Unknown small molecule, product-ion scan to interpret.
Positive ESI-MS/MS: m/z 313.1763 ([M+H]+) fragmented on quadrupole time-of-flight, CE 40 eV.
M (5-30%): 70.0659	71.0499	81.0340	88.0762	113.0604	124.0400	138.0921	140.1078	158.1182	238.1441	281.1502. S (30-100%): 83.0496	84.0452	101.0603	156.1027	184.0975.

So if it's [M+H]+, the molecule itself is 313.1763 - 1.0073 = 312.1690 Da.
Within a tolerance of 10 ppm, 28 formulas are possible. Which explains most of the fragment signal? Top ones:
C15H24N2O5 +1.6 ppm, 99%
C13H26F2N2O2S +2.3 ppm, 93%
C9H25N6O4P +4.9 ppm, 79%
Of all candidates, C15H24N2O5 explains the product ions best (+1.6 ppm, RDBE 5).
Interpretation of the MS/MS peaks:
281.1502 C14H21N2O4+, loss of methanol (CH4O)
184.0975 C9H14NO3+, loss of C6H11NO2
156.1027 C8H14NO2+, loss of C7H11NO3
101.0603 C5H9O2+, loss of C10H16N2O3
88.0762 C4H10NO+, loss of C11H15NO4
84.0452 C4H6NO+, loss of C11H19NO4
83.0496 C5H7O+, loss of C10H18N2O4
Confirmed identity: methyl 1-[({7-methyl-2,6-dioxa-9-azaspiro[4.5]decane-9-carbonyl}amino)methyl]cyclopropane-1-carboxylate, C15H24N2O5, C1(CNC(=O)N2CC(C)OC3(CCOC3)C2)(C(=O)OC)CC1
